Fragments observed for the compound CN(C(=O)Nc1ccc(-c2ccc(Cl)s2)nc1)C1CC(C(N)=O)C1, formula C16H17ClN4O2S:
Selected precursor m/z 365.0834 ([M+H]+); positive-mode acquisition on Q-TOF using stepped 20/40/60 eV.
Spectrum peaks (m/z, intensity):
{"mass_to_charge": [365.0840,236.9888,211.0094,205.0167,202.0199,201.0121,192.0092,158.0477,147.0141,129.1026,119.0244,112.0761,84.0814],
 "i": [13.0,100.0,2.2,2.2,23.4,5.9,2.2,9.1,4.2,18.5,3.3,18.4,2.6]}
Collision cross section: 188.2
